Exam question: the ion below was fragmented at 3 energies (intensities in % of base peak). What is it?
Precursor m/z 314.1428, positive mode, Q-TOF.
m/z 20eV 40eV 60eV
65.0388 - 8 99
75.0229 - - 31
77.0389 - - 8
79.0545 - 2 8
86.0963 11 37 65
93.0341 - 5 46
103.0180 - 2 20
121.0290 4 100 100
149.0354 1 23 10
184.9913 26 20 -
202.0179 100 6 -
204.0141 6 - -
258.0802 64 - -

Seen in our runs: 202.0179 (C7H8NO4S+) tops the low-energy scan, 121.0290 (C7H5O2+) tops the high-energy scan.
1. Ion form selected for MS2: [M+H]+
2. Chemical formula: C15H23NO4S
3. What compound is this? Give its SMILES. CC(C)CN(CC(C)C)S(=O)(=O)c1ccc(C(=O)O)cc1
